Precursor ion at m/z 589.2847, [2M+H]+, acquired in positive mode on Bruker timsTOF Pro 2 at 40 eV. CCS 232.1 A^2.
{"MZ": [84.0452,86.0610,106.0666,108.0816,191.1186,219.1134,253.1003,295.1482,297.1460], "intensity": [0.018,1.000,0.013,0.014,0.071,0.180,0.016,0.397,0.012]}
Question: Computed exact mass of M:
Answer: 294.1402
Question: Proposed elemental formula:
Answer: C15H22N2O2S
Question: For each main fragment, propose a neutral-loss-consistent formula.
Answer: 219.1134 C12H15N2O2+, 191.1186 C11H15N2O+, 86.0610 C4H8NO+
Question: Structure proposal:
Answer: c1(CSC(C)C)cccc(NC(=O)C2COCCN2)c1
